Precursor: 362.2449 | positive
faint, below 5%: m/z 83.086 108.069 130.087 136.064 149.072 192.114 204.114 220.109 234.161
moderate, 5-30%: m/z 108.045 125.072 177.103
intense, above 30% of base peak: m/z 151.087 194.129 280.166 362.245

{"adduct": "[M+H]+", "formula": "C20H31N3O3", "fragments": "280.166 C14H22N3O3+; 194.129 C10H16N3O+; 151.087 C8H11N2O+", "groups": "amide, methoxy, pyridine, piperazine", "smiles": "C1CN(c2cc(OC)ccn2)CCN1C(=O)C(CC)OC1CCCCC1", "instrument": "Bruker timsTOF Pro 2", "collision_energy": "stepped 20/40/60 eV", "ccs": "188.6"}
